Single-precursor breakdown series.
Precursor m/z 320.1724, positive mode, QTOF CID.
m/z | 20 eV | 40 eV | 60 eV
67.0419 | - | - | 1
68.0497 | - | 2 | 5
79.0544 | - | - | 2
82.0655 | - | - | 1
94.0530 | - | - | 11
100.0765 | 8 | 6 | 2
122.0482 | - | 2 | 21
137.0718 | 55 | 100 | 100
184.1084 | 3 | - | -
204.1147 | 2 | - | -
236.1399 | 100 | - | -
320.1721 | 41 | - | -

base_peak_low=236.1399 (C12H18N3O2+); base_peak_high=137.0718 (C7H9N2O+)
adduct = [M+H]+
formula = C15H21N5O3
smiles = COC1CC(c2nc(C)no2)N(C(=O)c2cc(C(C)C)[nH]n2)C1
